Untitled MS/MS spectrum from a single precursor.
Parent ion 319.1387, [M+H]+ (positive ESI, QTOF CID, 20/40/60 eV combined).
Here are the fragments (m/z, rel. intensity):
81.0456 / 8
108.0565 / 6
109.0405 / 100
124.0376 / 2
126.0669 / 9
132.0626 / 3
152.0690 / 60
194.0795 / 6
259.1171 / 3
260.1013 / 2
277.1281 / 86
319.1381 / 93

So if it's [M+H]+, the molecule itself is 319.1387 - 1.0073 = 318.1314 Da.
Candidate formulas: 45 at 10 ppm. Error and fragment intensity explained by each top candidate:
C13H17F3N4O2 +3.3 ppm, 100%
C11H14N10O2 +4.1 ppm, 100%
C15H18N4O4 -4.3 ppm, 100%
C11H14N10O2 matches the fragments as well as C13H17F3N4O2; still, the formula is C13H17F3N4O2 (+3.3 ppm, RDBE 6).
Key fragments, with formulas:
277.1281 C11H16F3N4O+, loss of ketene (C2H2O)
194.0795 C8H11F3NO+, loss of C5H7N3O
152.0690 C6H9F3N+, loss of C7H9N3O2
132.0626 C6H8F2N+, loss of C7H10FN3O2
Everything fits CC(=O)N1CC(NC(=O)c2c[nH]c(C)n2)CCC1C(F)(F)F, a C13H17F3N4O2 molecule.
